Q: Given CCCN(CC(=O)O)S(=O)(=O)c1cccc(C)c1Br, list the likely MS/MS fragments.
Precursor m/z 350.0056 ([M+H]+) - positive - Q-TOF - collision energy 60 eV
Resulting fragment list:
masses: [72.082,89.039,90.047,142.950,168.965]
heights: [2.5,63.2,100.0,3.1,68.9]
assignment: ["C4H10N+","C7H5+","C7H6+",null,"C7H6Br+"]
